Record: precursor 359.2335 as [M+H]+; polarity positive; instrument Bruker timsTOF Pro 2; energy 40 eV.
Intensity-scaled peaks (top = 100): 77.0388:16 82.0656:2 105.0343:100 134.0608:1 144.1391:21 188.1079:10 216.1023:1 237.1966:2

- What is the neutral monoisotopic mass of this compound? 358.2256
- What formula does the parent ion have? C21H31N2O3+
- Label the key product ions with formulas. 188.1079 C12H14NO+, 144.1391 C8H18NO+, 105.0343 C7H5O+, 77.0388 C6H5+
- m/z 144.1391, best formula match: C8H18NO+
- To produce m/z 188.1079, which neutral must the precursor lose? C9H17NO2
- Indicative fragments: 105.0343 = benzoyl, 77.0388 = phenyl
- Empirical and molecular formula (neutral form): C21H30N2O3
- Total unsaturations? 8
- Detected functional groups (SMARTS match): amide; alcohol; benzene ring; piperidine
- Give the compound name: 3-[1-(1-benzoylpiperidine-4-carbonyl)piperidin-4-yl]propan-1-ol
- Annotation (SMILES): O=C(c1ccccc1)N1CCC(C(=O)N2CCC(CCCO)CC2)CC1
